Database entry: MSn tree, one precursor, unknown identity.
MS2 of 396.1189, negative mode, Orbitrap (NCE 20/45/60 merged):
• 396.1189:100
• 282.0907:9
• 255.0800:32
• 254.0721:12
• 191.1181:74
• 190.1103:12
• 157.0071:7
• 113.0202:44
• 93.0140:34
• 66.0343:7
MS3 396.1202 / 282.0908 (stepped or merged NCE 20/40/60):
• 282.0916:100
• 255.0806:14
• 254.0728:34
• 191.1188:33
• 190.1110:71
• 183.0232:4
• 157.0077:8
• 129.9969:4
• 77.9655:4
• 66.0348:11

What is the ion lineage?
C18H20F2N3O3S-, minus C6H4F2 gives C12H16N3O3S-
What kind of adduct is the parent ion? [M-H]-
Which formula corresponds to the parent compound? C18H21F2N3O3S
Output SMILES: CC(C)CN1CCn2cc(S(=O)(=O)NCc3ccc(F)cc3F)cc2C1=O
